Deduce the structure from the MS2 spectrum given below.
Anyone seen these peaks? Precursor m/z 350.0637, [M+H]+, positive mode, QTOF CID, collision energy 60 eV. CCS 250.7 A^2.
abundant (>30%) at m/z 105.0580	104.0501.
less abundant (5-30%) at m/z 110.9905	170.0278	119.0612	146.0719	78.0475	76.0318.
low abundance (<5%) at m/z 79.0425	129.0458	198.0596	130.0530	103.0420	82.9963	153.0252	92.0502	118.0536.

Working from [M+H]+: M = 350.0637 - 1.0073 = 349.0564 Da.
Mass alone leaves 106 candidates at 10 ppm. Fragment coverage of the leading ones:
C15H13ClFN5S 0.0 ppm, 100%
C13H16ClNO8 -0.1 ppm, 100%
C15H15N3O3S2 +2.7 ppm, 100%
Product-ion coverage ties C15H15N3O3S2 with C13H16ClNO8; formula assigned as C15H15N3O3S2 (+2.7 ppm, RDBE 10).
Annotated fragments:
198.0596 C9H12NO2S+, loss of C6H4N2OS
170.0278 C7H8NO2S+, loss of C8H8N2OS
146.0719 C8H8N3+, loss of C7H8O3S2
110.9905 C5H3OS+, loss of C10H13N3O2S
105.0580 C7H7N+, loss of C8H9N2O3S2
104.0501 C7H6N+, loss of C8H10N2O3S2
78.0475 C6H6+, loss of C9H10N3O3S2
76.0318 C6H4+, loss of C9H12N3O3S2
Cleaved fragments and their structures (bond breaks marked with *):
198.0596 *CNc1cccc(S(=O)(=O)CC)c1
105.0580 *CNc1cccc(*)c1
104.0501 *CNc1cccc(*)c1
78.0475 *c1cccc(*)c1
We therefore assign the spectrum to CCS(=O)(=O)c1cccc(NCc2noc(-c3cccs3)n2)c1, a compound of formula C15H15N3O3S2.
